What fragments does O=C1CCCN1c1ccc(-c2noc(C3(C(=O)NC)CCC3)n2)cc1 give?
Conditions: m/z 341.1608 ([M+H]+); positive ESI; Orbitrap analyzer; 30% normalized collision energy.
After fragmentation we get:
s 30-100%: 112.0753 [C6H10NO+]. m 5-30%: 140.0703, 158.0809, 202.0970 [C11H12N3O+]. w 0-5%: 55.0541 [C4H7+], 58.0285 [C2H4NO+], 84.0804 [C5H10N+].
